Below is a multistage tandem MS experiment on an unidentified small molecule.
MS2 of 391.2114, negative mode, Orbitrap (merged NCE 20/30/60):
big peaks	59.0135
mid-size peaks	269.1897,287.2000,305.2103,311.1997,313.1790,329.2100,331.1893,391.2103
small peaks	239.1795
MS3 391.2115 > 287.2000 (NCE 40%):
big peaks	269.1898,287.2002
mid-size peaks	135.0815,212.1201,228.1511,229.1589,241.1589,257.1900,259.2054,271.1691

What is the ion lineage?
C22H31O6- -(C3H4O4)-> C19H27O2-
Question: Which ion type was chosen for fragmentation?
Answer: [M-H]-
Question: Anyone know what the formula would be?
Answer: C22H32O6
Question: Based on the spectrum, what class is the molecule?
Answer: Lipids and lipid-like molecules > Prenol lipids > Diterpenoids
Question: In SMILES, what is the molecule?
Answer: CC(=O)OCC(=CC(=O)O)CCC1C(C=O)=CC(O)C2C(C)(C)CCCC12C
